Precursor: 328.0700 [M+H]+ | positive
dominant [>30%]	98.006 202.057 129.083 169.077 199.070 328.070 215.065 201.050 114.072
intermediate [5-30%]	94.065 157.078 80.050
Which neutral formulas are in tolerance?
C12H14FN5OS2 (+1.0 ppm), C14H10ClN7O (-2.5 ppm), C8H15Cl2N7O3 (+4.2 ppm); 78 CHNOPSFCl formulas within 10 ppm
Composition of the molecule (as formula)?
C12H14FN5OS2
Fragment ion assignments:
199.070 C9H12FN2S+, 129.083 C6H10FN2+, 114.072 C6H9FN+, 98.006 C4H4NS+, 94.065 C6H8N+
How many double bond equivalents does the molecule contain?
8
Any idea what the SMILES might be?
N1(Cc2nccs2)CC(F)CC1CNC(=O)c1cnns1
Instrument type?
Bruker timsTOF Pro 2
Collision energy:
20/40/60 eV combined
Collision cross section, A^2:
168.6
